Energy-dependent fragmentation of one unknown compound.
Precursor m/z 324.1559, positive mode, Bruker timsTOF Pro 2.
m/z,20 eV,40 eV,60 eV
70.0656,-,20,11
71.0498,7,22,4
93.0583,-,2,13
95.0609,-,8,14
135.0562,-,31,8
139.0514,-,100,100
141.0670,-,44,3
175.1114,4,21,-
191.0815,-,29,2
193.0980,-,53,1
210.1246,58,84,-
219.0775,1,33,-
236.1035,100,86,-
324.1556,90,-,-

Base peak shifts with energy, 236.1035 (C11H14N3O3+) first, then 139.0514 (C6H7N2O2+) at the top of the ramp.
{"adduct": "[M+H]+", "formula": "C15H21N3O5", "smiles": "Cn1nc(C2CCCN(C(=O)OC3CCOC3)C2)cc1C(=O)O"}
